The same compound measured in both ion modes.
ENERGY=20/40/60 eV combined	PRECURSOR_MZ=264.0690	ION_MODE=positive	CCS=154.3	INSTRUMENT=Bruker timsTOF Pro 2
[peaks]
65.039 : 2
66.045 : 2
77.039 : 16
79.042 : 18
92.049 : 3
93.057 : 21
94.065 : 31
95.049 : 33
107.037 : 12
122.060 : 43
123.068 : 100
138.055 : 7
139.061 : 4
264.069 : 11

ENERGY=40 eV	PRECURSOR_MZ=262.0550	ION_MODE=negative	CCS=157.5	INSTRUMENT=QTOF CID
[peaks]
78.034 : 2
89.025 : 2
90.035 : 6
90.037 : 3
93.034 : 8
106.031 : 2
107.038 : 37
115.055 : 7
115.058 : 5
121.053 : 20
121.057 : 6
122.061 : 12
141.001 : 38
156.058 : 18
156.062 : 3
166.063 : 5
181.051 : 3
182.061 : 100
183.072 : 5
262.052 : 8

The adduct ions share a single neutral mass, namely 263.0617 from 264.0690 as [M+H]+; 263.0623 from 262.0550 as [M-H]-.
Formula: C13H13NO3S
Fragments: from the [M+H]+ precursor, 123.068 C7H9NO+, 122.060 C7H8NO+, 95.049 C6H7O+, 94.065 C6H8N+, 93.057 C6H7N+
Smiles: COc1cccc(NS(=O)(=O)c2ccccc2)c1
